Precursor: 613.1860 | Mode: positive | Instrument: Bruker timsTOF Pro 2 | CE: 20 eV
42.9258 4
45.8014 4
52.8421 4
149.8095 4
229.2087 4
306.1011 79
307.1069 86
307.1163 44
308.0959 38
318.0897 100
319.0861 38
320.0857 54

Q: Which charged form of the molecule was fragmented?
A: [2M+Na]+
Q: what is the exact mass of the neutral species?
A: 295.0975
Q: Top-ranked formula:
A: C15H18ClNO3
Q: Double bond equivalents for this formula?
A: 7
Q: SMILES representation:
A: O=C(O)CCCC(=O)N1CCCC1c1cccc(Cl)c1
